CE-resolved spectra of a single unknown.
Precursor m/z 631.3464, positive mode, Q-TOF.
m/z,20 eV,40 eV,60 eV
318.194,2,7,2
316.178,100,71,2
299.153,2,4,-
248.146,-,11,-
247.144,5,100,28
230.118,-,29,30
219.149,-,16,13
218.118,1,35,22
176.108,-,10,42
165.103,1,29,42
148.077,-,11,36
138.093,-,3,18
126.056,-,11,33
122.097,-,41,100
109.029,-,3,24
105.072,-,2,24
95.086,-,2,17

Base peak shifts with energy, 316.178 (C16H22N5O2+) first, then 122.097 (C8H12N+) at the top of the ramp.
ADDUCT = [2M+H]+
FRAGMENTS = 316.178 C16H22N5O2+, 247.144 C14H19N2O2+, 230.118 C14H16NO2+, 219.149 C13H19N2O+, 218.118 C13H16NO2+, 176.108 C11H14NO+, 165.103 C9H13N2O+, 148.077 C9H10NO+
FORMULA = C16H21N5O2
SMILES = NC1CC12CCC(NC(=O)c1ccc(Cn3ccnn3)o1)CC2
